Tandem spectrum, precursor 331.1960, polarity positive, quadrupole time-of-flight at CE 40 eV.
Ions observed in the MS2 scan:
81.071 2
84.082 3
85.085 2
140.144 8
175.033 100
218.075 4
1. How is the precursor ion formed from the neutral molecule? [M+H]+
2. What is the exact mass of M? 330.1878
3. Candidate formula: C18H26N4S
4. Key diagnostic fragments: 84.082 = tetrahydropyridinium (piperidine type)
5. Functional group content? secondary amine, pyridine, piperidine, thiazole
6. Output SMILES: CC1(C)CC(NCc2csc(-c3ccccn3)n2)CC(C)(C)N1
